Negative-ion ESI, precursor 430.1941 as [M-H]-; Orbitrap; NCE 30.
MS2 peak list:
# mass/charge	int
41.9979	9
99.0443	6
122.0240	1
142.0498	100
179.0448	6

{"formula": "C23H27F2N3O3", "smiles": "N1(C(c2ccc(F)cc2)c2ccc(F)cc2)CCN(C(=O)NC(C(=O)O)C(C)C)CC1"}
